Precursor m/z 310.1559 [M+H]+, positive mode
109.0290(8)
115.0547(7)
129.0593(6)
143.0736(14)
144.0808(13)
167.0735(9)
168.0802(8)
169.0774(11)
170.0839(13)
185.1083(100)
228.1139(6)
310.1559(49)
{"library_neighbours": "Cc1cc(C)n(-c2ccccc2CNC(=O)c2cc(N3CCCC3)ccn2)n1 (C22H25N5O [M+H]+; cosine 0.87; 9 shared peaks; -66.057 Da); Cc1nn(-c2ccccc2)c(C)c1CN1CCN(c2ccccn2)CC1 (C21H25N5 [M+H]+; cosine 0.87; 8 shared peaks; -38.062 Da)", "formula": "C18H19N3O2", "fragments": "228.1139 C13H14N3O+, 185.1083 C12H13N2+, 170.0839 C11H10N2+, 169.0774 C11H9N2+, 168.0802 C12H10N+, 167.0735 C12H9N+, 109.0290 C6H5O2+", "smiles": "Cc1cc(C)n(-c2ccccc2CNC(=O)c2occc2C)n1", "instrument": "Bruker timsTOF Pro 2", "collision_energy": "20/40/60 eV combined", "ccs": "171.8"}
